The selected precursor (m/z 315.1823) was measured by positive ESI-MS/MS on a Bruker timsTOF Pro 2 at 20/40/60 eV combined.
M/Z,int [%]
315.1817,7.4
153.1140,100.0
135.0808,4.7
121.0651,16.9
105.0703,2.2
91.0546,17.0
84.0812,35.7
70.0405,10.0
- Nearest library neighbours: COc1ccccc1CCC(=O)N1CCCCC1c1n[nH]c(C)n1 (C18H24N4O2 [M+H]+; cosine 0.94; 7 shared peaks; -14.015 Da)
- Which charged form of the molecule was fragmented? [M+H]+
- Molecular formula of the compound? C17H22N4O2
- Main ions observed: 153.1140 C7H13N4+; 91.0546 C7H7+; 84.0812 C5H10N+
- Any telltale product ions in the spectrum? 91.0546 = benzyl/tropylium; 84.0812 = tetrahydropyridinium (piperidine type)
- Resolved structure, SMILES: COc1ccccc1CCC(=O)N1CCCCC1c1nc[nH]n1
